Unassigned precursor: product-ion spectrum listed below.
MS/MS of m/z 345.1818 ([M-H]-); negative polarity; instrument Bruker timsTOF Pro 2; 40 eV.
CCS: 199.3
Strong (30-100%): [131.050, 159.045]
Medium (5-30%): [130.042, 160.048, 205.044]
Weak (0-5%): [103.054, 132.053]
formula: C19H26N2O4
smiles: CCOC(=O)N(C)C1CCN(C(=O)C2CCc3cccc(O)c32)CC1
